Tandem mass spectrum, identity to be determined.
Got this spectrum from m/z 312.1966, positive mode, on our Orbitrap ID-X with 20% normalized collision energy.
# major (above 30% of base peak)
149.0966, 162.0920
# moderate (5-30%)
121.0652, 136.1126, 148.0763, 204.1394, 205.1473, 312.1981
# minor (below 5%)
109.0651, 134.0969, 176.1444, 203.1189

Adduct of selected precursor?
[M+H]+
Assigned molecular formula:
C20H25NO2
Which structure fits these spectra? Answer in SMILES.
CCC(Oc1cccc(C)c1)C(=O)Nc1c(C)cc(C)cc1C
